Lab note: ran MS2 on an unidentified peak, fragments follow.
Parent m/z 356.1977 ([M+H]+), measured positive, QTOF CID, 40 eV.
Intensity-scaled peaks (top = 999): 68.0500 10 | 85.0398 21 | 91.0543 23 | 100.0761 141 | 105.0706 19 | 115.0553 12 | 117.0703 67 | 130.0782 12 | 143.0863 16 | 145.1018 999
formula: C20H25N3O3
smiles: COC1CC(c2nnc(C)o2)N(C(=O)C2(C)CCCc3ccccc32)C1
